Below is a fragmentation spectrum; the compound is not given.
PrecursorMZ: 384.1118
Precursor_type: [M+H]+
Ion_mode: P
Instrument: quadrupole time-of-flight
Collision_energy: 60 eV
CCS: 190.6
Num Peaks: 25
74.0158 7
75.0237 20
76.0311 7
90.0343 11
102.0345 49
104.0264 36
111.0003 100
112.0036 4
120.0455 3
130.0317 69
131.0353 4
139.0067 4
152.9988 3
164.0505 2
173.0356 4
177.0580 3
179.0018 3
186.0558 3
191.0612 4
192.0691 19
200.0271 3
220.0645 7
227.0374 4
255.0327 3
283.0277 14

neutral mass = 383.1037
precursor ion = C20H19ClN3O3+
fragments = 111.0003 C6H4Cl+, 102.0345 C7H4N+, 75.0237 C6H3+
formula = C20H18ClN3O3
rdbe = 13
groups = amide, alcohol, benzene ring, pyrrolidine, aryl chloride
smiles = CC1(O)CCN(C(=O)c2ccccc2-c2nc(-c3cccc(Cl)c3)no2)C1
